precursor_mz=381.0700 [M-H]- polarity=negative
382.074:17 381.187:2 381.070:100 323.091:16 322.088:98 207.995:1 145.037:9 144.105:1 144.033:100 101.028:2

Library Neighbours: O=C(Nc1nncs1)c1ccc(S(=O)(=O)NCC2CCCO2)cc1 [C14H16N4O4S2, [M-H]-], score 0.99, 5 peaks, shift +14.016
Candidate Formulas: C15H18N4O4S2 (+0.9 ppm), C21H19O3PS (-5.2 ppm), C11H18N4O9S (-5.7 ppm), C14H17F3N2O5S (-9.8 ppm); 192 CHNOPSFCl formulas within 10 ppm
Formula: C15H18N4O4S2
Rdbe: 9
Name: 4-[(2,6-dimethylmorpholin-4-yl)sulfonyl]-N-(1,3,4-thiadiazol-2-yl)benzamide
Smiles: CC1CN(S(=O)(=O)c2ccc(C(=O)Nc3nncs3)cc2)CC(C)O1
Instrument: Bruker timsTOF Pro 2
Collision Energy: stepped 20/40/60 eV
Ccs: 194.8
